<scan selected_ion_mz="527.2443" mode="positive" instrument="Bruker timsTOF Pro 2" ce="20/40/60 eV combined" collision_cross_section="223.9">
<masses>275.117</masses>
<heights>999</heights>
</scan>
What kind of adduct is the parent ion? [2M+Na]+. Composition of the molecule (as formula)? C13H17FN2O2. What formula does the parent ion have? C26H34F2N4NaO4+.
